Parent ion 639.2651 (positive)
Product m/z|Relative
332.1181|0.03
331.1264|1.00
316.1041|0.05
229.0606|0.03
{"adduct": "[2M+Na]+", "neutral_mass": "308.1372", "formula": "C15H20N2O5", "fragments": "331.1264 C15H20N2NaO5+; 229.0606 C12H9N2O3+", "smiles": "CCC(C(=O)Nc1ccc(OC)c(NC(C)=O)c1)C(=O)OC", "name": "methyl 2-[(3-acetamido-4-methoxyphenyl)carbamoyl]butanoate", "instrument": "Bruker timsTOF Pro 2", "collision_energy": "60 eV", "ccs": "247.0"}
